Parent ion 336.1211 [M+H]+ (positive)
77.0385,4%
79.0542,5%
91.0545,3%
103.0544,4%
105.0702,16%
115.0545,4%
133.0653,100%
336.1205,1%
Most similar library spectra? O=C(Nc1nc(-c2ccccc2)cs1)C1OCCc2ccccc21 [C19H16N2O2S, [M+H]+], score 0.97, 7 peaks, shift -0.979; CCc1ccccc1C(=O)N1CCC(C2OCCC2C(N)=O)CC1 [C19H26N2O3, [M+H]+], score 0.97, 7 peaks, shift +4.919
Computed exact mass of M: 335.1133
What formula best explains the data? C18H16F3NO2
Determine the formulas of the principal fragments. 133.0653 C9H9O+; 115.0545 C9H7+; 105.0702 C8H9+; 103.0544 C8H7+; 91.0545 C7H7+; 79.0542 C6H7+; 77.0385 C6H5+
Molecular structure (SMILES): O=C(CC1OCCc2ccccc21)Nc1ccccc1C(F)(F)F
MS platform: Bruker timsTOF Pro 2
Which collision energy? stepped 20/40/60 eV
Collision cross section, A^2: 169.0
